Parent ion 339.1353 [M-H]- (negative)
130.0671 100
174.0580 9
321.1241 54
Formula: C19H20N2O4
Neutral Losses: H2O (water) to 321.1241
Smiles: O=C(NCCc1ccc2c(c1)OCO2)NC1c2ccccc2CC1O
Instrument: Bruker timsTOF Pro 2
Collision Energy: 20 eV
Ccs: 186.2
